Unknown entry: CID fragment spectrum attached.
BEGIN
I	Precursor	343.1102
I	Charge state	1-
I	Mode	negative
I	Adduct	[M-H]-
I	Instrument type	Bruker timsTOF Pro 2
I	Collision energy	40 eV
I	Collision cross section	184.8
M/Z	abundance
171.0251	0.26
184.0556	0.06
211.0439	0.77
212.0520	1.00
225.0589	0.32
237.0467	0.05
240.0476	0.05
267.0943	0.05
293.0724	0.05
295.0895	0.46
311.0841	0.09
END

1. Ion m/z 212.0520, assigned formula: C13H7FNO-
2. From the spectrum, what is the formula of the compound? C18H17FN2O4
3. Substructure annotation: amide; alcohol; benzene ring; aryl fluoride
4. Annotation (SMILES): CC(CO)(CO)NC(=O)c1ccc2noc(-c3ccc(F)cc3)c2c1
